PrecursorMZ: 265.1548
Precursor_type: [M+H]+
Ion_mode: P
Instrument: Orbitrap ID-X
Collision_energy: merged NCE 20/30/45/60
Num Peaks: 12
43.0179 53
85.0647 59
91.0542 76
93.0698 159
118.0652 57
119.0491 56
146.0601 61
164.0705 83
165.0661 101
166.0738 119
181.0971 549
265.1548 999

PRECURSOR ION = C14H21N2O3+
FORMULA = C14H20N2O3
SMILES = CC(C)c1cc(C(=O)NC2(C)CCOC2)cc(=O)[nH]1
